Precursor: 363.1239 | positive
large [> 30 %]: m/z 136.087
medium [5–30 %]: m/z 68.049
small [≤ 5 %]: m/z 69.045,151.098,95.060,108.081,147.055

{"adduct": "[M+H]+", "formula": "C15H18N6O3S", "smiles": "CCc1noc2ncc(S(=O)(=O)NC3CCCn4nc(C)nc43)cc12", "instrument": "Bruker timsTOF Pro 2", "collision_energy": "40 eV", "ccs": "188.9"}
